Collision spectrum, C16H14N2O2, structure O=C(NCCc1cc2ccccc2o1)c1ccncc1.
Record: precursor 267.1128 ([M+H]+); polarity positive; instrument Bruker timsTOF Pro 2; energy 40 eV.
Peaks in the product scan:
145.0651: 3%; 135.0558: 34%; 123.0556: 20%; 117.0700: 9%; 115.0541: 3%; 107.0368: 21%; 106.0285: 2%; 95.0606: 3%; 79.0416: 100%; 78.0336: 2%
Collision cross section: 163.9
